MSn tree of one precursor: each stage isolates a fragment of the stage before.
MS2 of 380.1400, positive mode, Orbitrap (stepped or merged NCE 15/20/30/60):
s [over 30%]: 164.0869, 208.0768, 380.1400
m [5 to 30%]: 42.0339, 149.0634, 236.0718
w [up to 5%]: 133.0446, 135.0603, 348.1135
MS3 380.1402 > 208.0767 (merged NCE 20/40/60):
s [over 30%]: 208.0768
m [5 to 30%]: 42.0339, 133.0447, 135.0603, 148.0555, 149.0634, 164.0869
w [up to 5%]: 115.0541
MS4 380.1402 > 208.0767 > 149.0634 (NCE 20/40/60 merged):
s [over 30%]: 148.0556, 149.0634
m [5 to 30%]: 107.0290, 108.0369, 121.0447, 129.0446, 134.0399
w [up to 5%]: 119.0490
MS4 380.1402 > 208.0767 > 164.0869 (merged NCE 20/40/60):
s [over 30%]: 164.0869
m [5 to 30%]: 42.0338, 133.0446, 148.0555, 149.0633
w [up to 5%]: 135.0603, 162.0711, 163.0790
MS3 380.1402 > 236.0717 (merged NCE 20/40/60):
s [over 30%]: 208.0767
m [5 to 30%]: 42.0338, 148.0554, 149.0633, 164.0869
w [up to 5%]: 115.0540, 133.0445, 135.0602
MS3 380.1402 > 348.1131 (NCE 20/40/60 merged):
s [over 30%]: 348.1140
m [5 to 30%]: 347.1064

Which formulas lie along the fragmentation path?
C21H19FN3O3+ -(C10H8N2O)-> C11H11FNO2+ -(C2H3O2)-> C9H8FN+
C21H19FN3O3+ -(C10H8N2O)-> C11H11FNO2+ -(CO2)-> C10H11FN+
C21H19FN3O3+ -(C9H8N2)-> C12H11FNO3+
C21H19FN3O3+ -(CH4O)-> C20H15FN3O2+
Adduct: [M+H]+
Formula: C21H18FN3O3
Smiles: COC(=O)N1CCc2ccc(F)cc2C1C(=O)Nc1cccc2cccnc12
